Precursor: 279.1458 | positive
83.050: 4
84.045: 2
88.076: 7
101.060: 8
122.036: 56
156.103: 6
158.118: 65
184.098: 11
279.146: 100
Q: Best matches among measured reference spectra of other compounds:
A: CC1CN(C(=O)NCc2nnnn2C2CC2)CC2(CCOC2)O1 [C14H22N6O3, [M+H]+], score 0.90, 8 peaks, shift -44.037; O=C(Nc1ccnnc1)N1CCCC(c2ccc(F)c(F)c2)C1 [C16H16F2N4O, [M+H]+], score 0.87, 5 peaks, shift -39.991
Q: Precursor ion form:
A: [M+H]+
Q: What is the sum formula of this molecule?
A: C13H18N4O3
Q: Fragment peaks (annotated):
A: 184.098 C9H14NO3+; 158.118 C8H16NO2+; 122.036 C5H4N3O+; 101.060 C5H9O2+; 88.076 C4H10NO+
Q: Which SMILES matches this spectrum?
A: CC1CN(C(=O)Nc2cccnn2)CC2(CCOC2)O1
Q: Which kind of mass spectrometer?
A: Bruker timsTOF Pro 2
Q: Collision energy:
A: 20 eV
Q: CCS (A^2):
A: 163.7
